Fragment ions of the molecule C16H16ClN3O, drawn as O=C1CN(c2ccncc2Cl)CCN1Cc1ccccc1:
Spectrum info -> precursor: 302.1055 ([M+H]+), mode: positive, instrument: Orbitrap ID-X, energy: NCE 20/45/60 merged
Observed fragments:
faint, below 5%: m/z 119.0602; 127.0182; 154.0052; 154.0290; 175.0739
moderate, 5-30%: m/z 91.0540; 113.0025; 114.0103; 141.0212; 155.0368
intense, above 30% of base peak: m/z 302.1055
